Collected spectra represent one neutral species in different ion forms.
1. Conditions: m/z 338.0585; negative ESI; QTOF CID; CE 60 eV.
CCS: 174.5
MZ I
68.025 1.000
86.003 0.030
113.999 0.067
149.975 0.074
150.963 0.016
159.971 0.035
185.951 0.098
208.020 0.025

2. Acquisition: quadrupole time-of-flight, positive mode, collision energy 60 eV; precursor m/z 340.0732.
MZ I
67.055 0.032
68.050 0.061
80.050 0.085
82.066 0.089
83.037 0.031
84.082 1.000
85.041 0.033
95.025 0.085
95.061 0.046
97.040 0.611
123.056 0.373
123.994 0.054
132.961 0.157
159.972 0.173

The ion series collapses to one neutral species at 339.0658 from 338.0585 as [M-H]-, 339.0659 from 340.0732 as [M+H]+.
Formula	C14H15Cl2N5O
Fragments	from the [M-H]- precursor, 185.951 C7H2Cl2NO-, 159.971 C6H4Cl2N-, 149.975 C7HClNO-, 86.003 C6N-, 68.025 C2H2N3-
Smiles	O=C(Nc1cccc(Cl)c1Cl)N1CCCC(n2ccnn2)C1
